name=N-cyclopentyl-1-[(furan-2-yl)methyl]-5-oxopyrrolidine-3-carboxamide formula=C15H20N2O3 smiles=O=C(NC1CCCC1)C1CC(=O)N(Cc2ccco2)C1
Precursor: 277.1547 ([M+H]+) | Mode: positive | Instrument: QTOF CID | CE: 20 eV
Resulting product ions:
209.1292 999 C11H17N2O2+
81.0338 694 C5H5O+
180.1030 630 C10H14NO2+
141.0665 267 C6H9N2O2+
112.0397 207 C5H6NO2+
277.1526 129
98.0603 32 C5H8NO+
191.0840 29
123.0556 20 C6H7N2O+
